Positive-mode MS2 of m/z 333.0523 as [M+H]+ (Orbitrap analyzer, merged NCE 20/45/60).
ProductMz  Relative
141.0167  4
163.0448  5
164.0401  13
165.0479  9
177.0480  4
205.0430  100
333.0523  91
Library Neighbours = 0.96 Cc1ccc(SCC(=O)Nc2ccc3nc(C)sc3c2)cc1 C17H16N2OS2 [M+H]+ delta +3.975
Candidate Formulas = C16H13FN2OS2 (-0.9 ppm), C11H13F4O5P (+4.1 ppm), C9H15F6O2PS (+4.7 ppm); 55 CHNOPSFCl formulas within 5 ppm
Formula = C16H13FN2OS2
Smiles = Cc1nc2cc(NC(=O)CSc3ccc(F)cc3)ccc2s1
